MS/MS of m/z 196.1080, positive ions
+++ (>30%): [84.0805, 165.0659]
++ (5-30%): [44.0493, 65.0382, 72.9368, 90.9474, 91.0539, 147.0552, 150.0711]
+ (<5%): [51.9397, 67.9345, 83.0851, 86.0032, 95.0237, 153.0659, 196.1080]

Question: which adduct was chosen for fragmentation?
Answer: [M+H]+
Question: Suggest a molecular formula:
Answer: C9H13N3O2
Question: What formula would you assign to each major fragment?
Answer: 165.0659 C8H9N2O2+; 147.0552 C8H7N2O+; 84.0805 C5H10N+
Question: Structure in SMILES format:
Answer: CN1CCCC1c1cc(C(=O)O)n[nH]1
Question: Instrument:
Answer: Orbitrap ID-X
Question: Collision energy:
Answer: NCE 45%
